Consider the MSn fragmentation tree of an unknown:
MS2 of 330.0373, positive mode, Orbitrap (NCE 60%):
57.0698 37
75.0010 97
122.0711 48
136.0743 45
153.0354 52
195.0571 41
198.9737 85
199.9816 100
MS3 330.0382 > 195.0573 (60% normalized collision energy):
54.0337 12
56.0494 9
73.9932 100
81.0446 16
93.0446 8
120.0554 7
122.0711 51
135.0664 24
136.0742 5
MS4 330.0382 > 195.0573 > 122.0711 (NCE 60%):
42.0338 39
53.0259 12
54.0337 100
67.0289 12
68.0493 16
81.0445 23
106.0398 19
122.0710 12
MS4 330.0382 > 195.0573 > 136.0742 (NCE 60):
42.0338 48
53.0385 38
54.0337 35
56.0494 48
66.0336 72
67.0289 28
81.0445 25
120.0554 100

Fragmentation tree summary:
C11H17BrN5S+ -(C4H8Br)-> C7H9N5S+ -(CHNS)-> C6H8N4+
What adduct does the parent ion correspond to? [M+H]+
Determine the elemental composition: C11H16BrN5S
In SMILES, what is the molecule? Cc1c(Br)c(-c2nnc(NCC(C)C)s2)nn1C
